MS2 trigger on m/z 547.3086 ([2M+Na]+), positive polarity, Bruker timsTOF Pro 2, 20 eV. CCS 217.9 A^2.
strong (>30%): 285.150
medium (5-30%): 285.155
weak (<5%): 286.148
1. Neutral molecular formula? C14H19FN4
